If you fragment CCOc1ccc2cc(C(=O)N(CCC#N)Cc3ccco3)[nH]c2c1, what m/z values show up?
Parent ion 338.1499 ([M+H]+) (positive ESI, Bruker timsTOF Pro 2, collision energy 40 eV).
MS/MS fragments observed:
strong (>30%): 81.0340 [C5H5O+] 188.0713 [C11H10NO2+]
medium (5-30%): 132.0449 [C8H6NO+] 160.0399 [C9H6NO2+] 160.0759 [C10H10NO+]
weak (<5%): 105.0343 [C7H5O+] 146.0606 [C9H8NO+] 174.0920
